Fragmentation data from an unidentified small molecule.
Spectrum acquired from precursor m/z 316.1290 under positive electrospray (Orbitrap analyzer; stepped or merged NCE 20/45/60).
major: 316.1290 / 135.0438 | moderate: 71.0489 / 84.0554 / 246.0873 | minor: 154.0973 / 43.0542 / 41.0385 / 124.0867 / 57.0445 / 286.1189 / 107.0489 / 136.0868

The [M+H]+ assignment implies a neutral mass of 316.1290 - 1.0073 = 315.1217 Da.
Note: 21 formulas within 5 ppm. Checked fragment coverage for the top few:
C16H17N3O4 -0.6 ppm, 100%
C11H18ClN7O2 +2.1 ppm, 100%
C10H18N7O3P +2.7 ppm, 100%
Coverage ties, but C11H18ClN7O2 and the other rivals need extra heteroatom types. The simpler C16H17N3O4 is right (-0.6 ppm; RDBE 10).
With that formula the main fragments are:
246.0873 C12H12N3O3+, loss of C4H6O
154.0973 C7H12N3O+, loss of C9H6O3
135.0438 C8H7O2+, loss of C8H11N3O2; methylenedioxybenzyl or methoxybenzoyl
84.0554 C3H6N3+, loss of C13H12O4
71.0489 C4H7O+, loss of C12H11N3O3
For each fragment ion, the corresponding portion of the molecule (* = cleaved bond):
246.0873 *n1cc(NC(=O)Cc2ccc3c(c2)OCO3)cn1
154.0973 *Nc1cnn(C2CCOC2)c1
135.0438 *Cc1ccc2c(c1)OCO2
84.0554 *Nc1cnn(*)c1
Structure: O=C(Cc1ccc2c(c1)OCO2)Nc1cnn(C2CCOC2)c1 (C16H17N3O4).
